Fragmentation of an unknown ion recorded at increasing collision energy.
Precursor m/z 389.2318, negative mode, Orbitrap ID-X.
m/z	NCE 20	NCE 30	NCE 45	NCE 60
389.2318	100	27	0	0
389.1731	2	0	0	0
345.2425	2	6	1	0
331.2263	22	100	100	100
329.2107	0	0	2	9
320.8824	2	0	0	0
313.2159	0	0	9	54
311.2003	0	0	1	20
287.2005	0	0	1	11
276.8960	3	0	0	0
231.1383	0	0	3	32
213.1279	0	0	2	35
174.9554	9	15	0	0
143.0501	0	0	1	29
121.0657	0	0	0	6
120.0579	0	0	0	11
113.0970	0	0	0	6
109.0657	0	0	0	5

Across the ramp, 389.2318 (C23H33O5-) is the base peak at the low end and 331.2263 (C21H31O3-) at the high end.
1. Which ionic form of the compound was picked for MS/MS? [M-H]-
2. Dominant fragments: 331.2263 C21H31O3-, 313.2159 C21H29O2-, 311.2003 C21H27O2-, 287.2005 C19H27O2-, 231.1383 C15H19O2-, 213.1279 C15H17O-, 143.0501 C10H7O-, 120.0579 C8H8O-
3. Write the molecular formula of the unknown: C23H34O5
4. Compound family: Phenoxyacetic acid derivatives
5. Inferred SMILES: CCCCCC(O)CCC1C(O)CC2Cc3c(cccc3OCC(=O)O)CC21
6. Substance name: Treprostinil
